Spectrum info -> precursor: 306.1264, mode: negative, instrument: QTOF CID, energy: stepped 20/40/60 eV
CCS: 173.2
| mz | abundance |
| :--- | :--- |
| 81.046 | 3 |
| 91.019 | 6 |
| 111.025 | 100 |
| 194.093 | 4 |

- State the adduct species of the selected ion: [M-H]-
- Which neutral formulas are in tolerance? C15H18FN3O3 (+1.5 ppm), C9H20F3N3O5 (-6.0 ppm), C15H18F5N (-7.4 ppm); 31 CHNOPSFCl formulas within 10 ppm
- So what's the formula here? C15H18FN3O3
- In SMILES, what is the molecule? OC(CNC(=O)Cn1cc(C)cn1)COc1ccc(F)cc1
